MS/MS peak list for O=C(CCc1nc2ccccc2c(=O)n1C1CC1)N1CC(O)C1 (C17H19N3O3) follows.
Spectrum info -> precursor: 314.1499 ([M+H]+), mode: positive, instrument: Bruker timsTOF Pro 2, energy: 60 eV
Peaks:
strong (>30%): 173.071 [C10H9N2O+]
medium (5-30%): 213.103 [C13H13N2O+] 201.066 [C11H9N2O2+] 170.096 155.061 [C10H7N2+] 132.044 130.066 120.045 115.054 92.050 [C6H6N+]
weak (<5%): 198.078 [C12H10N2O+] 197.071 [C12H9N2O+] 185.068 172.065 [C10H8N2O+] 144.044 [C9H6NO+] 129.045 [C8H5N2+] 128.049 119.037 77.039 [C6H5+]
CCS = 175.0
